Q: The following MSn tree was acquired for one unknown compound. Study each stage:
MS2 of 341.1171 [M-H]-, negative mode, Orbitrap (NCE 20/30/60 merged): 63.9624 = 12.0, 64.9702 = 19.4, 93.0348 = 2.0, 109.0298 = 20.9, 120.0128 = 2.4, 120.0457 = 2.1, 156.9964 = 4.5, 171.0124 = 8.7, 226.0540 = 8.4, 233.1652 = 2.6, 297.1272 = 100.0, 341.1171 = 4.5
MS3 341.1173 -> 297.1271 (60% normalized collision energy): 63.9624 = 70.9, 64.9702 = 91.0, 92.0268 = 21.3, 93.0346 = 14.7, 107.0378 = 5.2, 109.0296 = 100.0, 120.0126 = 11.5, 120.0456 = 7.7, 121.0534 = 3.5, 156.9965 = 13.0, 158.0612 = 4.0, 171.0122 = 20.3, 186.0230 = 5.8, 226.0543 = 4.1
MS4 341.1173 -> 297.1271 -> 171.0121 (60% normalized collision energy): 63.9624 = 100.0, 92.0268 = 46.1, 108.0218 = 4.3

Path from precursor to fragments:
C15H21N2O5S- -(CO2)-> C14H21N2O3S- -(C7H14N2)-> C7H7O3S-
1. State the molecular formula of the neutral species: C15H22N2O5S
2. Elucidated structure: COc1ccc(C(=O)O)c(S(=O)(=O)NCC2CC(N(C)C)C2)c1
